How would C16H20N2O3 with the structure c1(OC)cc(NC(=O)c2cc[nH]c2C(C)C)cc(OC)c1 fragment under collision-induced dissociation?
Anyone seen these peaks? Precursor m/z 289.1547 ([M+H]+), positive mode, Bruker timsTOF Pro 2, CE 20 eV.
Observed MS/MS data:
strong (>30%): 136.076 154.087
medium (5-30%): 110.097 289.155
weak (<5%): 68.050
